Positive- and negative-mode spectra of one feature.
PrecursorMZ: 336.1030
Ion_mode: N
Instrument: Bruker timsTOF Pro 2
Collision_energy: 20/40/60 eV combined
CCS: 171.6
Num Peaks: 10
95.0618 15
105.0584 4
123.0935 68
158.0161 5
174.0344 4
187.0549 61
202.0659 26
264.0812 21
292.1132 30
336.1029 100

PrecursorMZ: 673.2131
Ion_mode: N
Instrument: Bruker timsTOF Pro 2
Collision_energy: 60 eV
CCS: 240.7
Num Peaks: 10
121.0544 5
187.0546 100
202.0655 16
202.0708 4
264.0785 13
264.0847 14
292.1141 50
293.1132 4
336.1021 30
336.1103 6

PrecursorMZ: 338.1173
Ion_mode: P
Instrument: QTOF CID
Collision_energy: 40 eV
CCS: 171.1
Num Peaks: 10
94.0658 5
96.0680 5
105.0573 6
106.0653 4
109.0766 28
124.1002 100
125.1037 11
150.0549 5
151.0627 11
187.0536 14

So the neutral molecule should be 337.1103 from 336.1030 as [M-H]-, 337.1102 from 673.2131 as [2M-H]-, 337.1100 from 338.1173 as [M+H]+.
Question: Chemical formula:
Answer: C15H19N3O4S
Question: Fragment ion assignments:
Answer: from the [M+H]+ precursor, 187.0536 C7H11N2O2S+, 151.0627 C8H9NO2+, 124.1002 C7H12N2+, 109.0766 C6H9N2+, 105.0573 C7H7N+
Question: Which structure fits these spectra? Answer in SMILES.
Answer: CCn1nc(C)c(S(=O)(=O)Nc2cccc(C(=O)O)c2C)c1C
